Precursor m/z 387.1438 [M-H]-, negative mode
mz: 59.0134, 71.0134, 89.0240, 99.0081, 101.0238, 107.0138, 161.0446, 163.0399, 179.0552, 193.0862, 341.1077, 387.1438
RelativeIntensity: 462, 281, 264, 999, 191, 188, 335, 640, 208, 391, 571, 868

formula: C21H24O7
diagnostic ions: 59.0134 = acetate or sugar cross-ring ion
groups: lactone, phenol, alcohol, methoxy, benzene ring
smiles: COc1cc(CC2(O)C(=O)OCC2Cc2ccc(OC)c(OC)c2)ccc1O
name: Trachelogenin
instrument: Orbitrap ID-X, MSn scans merged into one pseudo-MS2
collision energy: NCE 20/30/40/60 merged
